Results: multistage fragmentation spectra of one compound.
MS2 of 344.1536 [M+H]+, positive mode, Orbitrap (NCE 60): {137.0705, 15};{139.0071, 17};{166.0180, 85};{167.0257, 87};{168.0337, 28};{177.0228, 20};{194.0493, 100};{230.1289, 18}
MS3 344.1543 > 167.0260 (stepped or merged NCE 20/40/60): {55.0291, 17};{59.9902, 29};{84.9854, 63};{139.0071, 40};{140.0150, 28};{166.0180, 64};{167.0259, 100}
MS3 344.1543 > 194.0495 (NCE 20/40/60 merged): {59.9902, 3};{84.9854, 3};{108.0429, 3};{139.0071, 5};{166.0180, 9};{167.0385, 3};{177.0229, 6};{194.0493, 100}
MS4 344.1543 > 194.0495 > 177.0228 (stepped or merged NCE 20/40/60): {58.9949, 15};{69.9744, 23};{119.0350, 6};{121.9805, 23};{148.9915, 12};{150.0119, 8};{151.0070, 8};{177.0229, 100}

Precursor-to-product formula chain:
C17H22N5OS+ -(C12H17O)-> C5H5N5S+
C17H22N5OS+ -(C10H14O)-> C7H8N5S+ -(H3N)-> C7H5N4S+
Formula	C17H21N5OS
Smiles	c12[nH]c(SCCOc3cc(C)ccc3C(C)C)nc1ncnc2N
